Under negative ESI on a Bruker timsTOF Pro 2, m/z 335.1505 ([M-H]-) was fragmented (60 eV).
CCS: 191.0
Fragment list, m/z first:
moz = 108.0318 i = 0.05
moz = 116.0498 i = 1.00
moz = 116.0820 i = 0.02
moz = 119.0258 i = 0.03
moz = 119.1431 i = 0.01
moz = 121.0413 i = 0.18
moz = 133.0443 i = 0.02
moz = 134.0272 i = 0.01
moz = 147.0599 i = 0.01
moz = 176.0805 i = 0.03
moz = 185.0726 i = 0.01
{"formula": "C19H20N4O2", "smiles": "COc1ccc(N2CCN(C(=O)c3cc4ccccc4[nH]3)CC2)nc1", "name": "2-[4-(5-methoxypyridin-2-yl)piperazine-1-carbonyl]-1H-indole"}
